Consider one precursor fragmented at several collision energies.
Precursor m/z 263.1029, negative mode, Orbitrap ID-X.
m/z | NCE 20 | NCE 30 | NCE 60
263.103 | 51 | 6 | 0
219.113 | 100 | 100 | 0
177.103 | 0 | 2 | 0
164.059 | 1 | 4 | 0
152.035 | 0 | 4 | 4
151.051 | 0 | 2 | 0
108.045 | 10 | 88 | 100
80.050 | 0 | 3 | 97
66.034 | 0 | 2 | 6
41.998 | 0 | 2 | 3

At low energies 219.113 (C12H15N2O2-) dominates the spectrum; 108.045 (C6H6NO-) does so at high energies.
{"adduct": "[M-H]-", "formula": "C13H16N2O4", "smiles": "C1CCC(C(=O)O)CN1C(=O)c1ccn(C)c(=O)c1"}
